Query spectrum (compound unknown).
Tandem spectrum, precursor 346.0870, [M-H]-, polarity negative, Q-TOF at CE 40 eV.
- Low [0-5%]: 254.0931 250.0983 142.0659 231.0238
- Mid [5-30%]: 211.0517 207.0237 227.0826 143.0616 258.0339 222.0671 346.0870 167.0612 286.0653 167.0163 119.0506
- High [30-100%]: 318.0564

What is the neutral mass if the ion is [M-H]-? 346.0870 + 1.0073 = 347.0943 Da.
formula_candidates=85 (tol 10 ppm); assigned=C16H17N3O4S; error=+0.9 ppm; rdbe=10
Taking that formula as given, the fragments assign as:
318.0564 C14H12N3O4S-, loss of ethylene (C2H4)
286.0653 C14H12N3O2S-, loss of C2H4O2
258.0339 C12H8N3O2S-, loss of C4H8O2
231.0238 C11H7N2O2S-, loss of C5H9NO2
167.0163 C8H7O2S-, loss of C8H9N3O2
Solution: methyl 2-(4-ethenylbenzenesulfonamido)-5H,6H,7H-pyrrolo[1,2-a]imidazole-3-carboxylate (C16H17N3O4S), SMILES C=Cc1ccc(S(=O)(=O)Nc2nc3n(c2C(=O)OC)CCC3)cc1.
